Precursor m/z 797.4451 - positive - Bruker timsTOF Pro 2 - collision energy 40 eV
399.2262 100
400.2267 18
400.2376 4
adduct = [2M+H]+
formula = C21H29F3N2O2
